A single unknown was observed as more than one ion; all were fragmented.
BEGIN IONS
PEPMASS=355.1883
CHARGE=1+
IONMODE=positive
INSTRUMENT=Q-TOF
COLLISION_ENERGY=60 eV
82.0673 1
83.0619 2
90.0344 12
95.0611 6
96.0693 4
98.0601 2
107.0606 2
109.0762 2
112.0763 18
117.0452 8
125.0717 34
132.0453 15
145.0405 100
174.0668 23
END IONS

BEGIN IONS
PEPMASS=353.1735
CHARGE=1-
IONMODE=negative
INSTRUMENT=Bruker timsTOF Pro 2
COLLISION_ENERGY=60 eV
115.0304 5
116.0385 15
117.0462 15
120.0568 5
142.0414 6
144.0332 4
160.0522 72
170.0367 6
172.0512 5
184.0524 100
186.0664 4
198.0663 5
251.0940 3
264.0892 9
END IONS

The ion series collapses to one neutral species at 354.1810 from 355.1883 as [M+H]+, 354.1808 from 353.1735 as [M-H]-.
From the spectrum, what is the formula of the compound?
C18H22N6O2
Annotated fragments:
from the [M+H]+ precursor, 174.0668 C9H8N3O+; 145.0405 C8H5N2O+; 132.0453 C8H6NO+; 125.0717 C6H9N2O+; 112.0763 C6H10NO+
Top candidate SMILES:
CN1CCOC(CNc2nc3ccccc3c(=O)[nH]2)C1c1ccnn1C
